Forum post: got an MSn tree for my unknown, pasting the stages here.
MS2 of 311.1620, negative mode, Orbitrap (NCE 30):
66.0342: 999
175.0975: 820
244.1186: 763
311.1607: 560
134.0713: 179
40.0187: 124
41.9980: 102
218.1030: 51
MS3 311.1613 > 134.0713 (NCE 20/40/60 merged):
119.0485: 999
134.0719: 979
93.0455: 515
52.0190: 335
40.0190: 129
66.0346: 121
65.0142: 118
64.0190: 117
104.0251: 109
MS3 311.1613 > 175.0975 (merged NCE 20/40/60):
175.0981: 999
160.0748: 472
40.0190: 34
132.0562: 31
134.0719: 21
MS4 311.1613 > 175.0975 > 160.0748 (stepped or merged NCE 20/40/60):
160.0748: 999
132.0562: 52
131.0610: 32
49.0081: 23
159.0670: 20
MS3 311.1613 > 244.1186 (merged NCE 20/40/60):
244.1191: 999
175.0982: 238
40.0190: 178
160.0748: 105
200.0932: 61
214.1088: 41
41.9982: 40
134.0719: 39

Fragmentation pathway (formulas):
C16H19N6O- -(C7H8N2O)-> C9H11N4- -(CH3)-> C8H8N4-
C16H19N6O- -(C4H5N)-> C12H14N5O-
adduct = [M-H]-
formula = C16H20N6O
smiles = Cc1nn(C)c(C)c1-c1cc(C(=O)NCCn2cccc2)[nH]n1
